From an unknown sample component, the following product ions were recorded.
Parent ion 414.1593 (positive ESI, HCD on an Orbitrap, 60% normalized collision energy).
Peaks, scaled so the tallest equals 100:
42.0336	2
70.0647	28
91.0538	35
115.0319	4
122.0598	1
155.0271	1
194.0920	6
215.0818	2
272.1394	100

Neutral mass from [M+H]+: 414.1593 - 1.0073 = 413.1520 Da.
Searched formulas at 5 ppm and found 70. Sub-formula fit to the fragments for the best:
C20H23N5O3S -0.3 ppm, 100%
C18H25FN3O5P +1.1 ppm, 100%
C15H24ClN9OS +1.7 ppm, 100%
C14H24N9O2PS +2.2 ppm, 100%
C15H26F3N5OS2 -2.6 ppm, 100%
No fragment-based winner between C20H23N5O3S and C18H25FN3O5P; C20H23N5O3S is assigned (-0.3 ppm, RDBE 12).
My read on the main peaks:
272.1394 C15H18N3O2+, loss of C5H6N2OS
194.0920 C9H12N3O2+, loss of C11H12N2OS
115.0319 C4H7N2S+, loss of C16H17N3O3
91.0538 C7H7+, loss of C13H17N5O3S; benzyl/tropylium
70.0647 C4H8N+, loss of C16H16N4O3S
The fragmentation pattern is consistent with Cc1csc(NC(=O)CN2CCC3(CC2)NC(=O)N(Cc2ccccc2)C3=O)n1, formula C20H23N5O3S.
